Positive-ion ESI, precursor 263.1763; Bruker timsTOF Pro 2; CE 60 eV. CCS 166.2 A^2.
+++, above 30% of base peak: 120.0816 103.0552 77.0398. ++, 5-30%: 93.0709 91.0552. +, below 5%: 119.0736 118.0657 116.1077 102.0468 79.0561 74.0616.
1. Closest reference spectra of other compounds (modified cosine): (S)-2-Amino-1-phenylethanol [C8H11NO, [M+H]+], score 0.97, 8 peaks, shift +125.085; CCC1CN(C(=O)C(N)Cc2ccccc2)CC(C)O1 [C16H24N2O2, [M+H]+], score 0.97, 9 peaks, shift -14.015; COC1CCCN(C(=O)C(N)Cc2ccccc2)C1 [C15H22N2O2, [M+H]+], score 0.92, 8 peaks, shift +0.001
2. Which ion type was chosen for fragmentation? [M+H]+
3. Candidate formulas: C12H23FN2O3 (-0.9 ppm), C15H22N2O2 (+3.4 ppm), C14H27ClO2 (-3.6 ppm), C12H26N2O2S (-9.4 ppm); 8 CHNOPSFCl formulas within 10 ppm
4. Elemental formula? C15H22N2O2
5. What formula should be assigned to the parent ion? C15H23N2O2+
6. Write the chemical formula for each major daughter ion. 120.0816 C8H10N+; 103.0552 C8H7+; 93.0709 C7H9+; 91.0552 C7H7+; 77.0398 C6H5+
7. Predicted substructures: amide, primary amine, benzene ring, morpholine
8. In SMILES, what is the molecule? CCC1CN(C(=O)C(N)Cc2ccccc2)CCO1
